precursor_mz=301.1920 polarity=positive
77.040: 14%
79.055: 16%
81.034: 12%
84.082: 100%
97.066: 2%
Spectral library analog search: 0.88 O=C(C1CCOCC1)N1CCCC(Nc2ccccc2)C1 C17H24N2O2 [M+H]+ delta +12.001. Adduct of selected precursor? [M+H]+. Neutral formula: C18H24N2O2. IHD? 8. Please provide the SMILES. O=C(C1CC2CCC1O2)N1CCCC(Nc2ccccc2)C1. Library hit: 1-{7-oxabicyclo[2.2.1]heptane-2-carbonyl}-N-phenylpiperidin-3-amine. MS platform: Bruker timsTOF Pro 2. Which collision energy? 60 eV. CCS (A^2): 171.7.
